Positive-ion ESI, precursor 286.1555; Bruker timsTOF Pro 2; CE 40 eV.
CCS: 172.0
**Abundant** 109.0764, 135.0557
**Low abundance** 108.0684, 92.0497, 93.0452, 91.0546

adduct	[M+H]+
neutral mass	285.1477
candidate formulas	C16H19N3O2 (+1.7 ppm), C11H19F4N3O (+6.3 ppm), C9H16FN9O (+7.2 ppm), C12H25ClFNO3 (-8.7 ppm); 20 CHNOPSFCl formulas within 10 ppm
formula	C16H19N3O2
precursor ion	C16H20N3O2+
fragments	135.0557 C7H7N2O+; 109.0764 C6H9N2+
smiles	Cc1cnccc1NC(=O)NCC(O)Cc1ccccc1
